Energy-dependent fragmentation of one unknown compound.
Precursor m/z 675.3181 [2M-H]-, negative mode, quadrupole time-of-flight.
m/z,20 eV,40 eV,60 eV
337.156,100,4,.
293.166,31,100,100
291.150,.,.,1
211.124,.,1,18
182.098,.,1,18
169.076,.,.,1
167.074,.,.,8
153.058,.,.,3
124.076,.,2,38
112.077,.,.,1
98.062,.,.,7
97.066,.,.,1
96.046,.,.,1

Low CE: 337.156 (C20H21N2O3-) most intense. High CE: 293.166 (C19H21N2O-) most intense.
Can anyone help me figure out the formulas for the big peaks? 337.156 C20H21N2O3-, 293.166 C19H21N2O-, 211.124 C14H15N2-, 182.098 C13H12N-, 124.076 C7H10NO-. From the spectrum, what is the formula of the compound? C20H22N2O3. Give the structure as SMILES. O=C(O)C1(C(=O)N2CCC(c3ccnc4ccccc34)CC2)CCC1.
